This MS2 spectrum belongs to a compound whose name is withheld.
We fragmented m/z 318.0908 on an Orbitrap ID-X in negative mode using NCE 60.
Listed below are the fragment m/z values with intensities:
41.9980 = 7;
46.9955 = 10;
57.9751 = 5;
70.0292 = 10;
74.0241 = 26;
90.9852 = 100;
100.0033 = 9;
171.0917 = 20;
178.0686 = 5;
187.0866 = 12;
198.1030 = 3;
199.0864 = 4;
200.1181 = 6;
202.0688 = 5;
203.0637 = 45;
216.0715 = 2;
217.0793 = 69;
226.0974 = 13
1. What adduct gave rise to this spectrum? [M-H]-
2. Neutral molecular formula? C15H17N3O3S
3. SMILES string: N#Cc1cc2c(nc1SCC(=O)NCC(=O)O)CCCCC2
